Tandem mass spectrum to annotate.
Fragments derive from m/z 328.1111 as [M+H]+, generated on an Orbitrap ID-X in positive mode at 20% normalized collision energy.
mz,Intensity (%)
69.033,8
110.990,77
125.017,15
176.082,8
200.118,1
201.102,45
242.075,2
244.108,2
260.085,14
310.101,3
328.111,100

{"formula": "C17H17N3O2S", "smiles": "CC(=NNC(=O)c1cccs1)c1cccc(NC(=O)C2CC2)c1"}
